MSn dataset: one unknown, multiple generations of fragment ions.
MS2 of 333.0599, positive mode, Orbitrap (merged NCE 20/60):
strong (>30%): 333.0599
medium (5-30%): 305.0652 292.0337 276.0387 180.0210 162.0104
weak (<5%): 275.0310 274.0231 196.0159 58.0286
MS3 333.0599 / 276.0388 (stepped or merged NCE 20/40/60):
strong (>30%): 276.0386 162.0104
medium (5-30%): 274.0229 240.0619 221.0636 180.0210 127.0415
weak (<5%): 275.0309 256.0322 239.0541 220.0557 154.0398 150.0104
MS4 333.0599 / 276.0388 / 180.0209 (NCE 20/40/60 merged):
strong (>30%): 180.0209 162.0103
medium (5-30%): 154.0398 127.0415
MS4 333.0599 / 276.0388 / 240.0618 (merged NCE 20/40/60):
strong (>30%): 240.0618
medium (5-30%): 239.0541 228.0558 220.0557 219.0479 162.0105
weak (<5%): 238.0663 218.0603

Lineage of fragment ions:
C17H12ClF2N2O+, minus C2H3NO gives C15H9ClF2N+, minus ClH gives C15H8F2N+
Adduct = [M+H]+
Formula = C17H11ClF2N2O
Smiles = CNC(=O)c1cc(-c2c(F)cccc2F)nc2ccc(Cl)cc12
